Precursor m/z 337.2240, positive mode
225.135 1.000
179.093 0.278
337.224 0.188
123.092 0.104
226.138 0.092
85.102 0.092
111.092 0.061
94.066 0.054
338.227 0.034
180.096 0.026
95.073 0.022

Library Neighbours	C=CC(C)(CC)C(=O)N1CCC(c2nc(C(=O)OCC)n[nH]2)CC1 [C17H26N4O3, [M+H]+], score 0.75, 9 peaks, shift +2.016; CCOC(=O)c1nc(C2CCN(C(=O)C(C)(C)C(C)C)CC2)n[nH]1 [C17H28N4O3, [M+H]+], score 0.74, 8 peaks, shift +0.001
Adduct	[M+H]+
Formula	C17H28N4O3
Fragments	225.135 C10H17N4O2+; 179.093 C8H11N4O+; 85.102 C6H13+
Rdbe	6
Smiles	CCOC(=O)c1nc(C2CCN(C(=O)C(C)C(C)(C)C)CC2)n[nH]1
Name	ethyl 3-[1-(2,3,3-trimethylbutanoyl)piperidin-4-yl]-1H-1,2,4-triazole-5-carboxylate
Instrument	Bruker timsTOF Pro 2
Collision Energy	stepped 20/40/60 eV
Ccs	186.1
